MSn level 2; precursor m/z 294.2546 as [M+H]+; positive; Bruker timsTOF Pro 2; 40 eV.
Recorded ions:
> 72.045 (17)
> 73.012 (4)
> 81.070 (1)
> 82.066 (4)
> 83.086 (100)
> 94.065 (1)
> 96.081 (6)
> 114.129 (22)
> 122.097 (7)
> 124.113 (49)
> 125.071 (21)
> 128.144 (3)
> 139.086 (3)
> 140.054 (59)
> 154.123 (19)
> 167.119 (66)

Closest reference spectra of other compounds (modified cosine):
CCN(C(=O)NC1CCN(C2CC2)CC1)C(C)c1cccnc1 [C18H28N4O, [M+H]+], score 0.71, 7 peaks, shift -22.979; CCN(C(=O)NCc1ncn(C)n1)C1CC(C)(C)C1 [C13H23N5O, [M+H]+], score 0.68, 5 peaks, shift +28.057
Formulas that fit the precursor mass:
C14H32FN3O2 (-1.8 ppm), C17H31N3O (+2.1 ppm), C10H28FN9 (+7.3 ppm)
Which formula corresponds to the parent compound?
C17H31N3O
Assigned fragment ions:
167.119 C9H15N2O+, 124.113 C8H14N+, 83.086 C6H11+
Any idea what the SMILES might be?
C1CCCCC1N(CC)C(=O)NC1CCN(CC=C)CC1
Which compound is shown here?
3-cyclohexyl-3-ethyl-1-[1-(prop-2-en-1-yl)piperidin-4-yl]urea
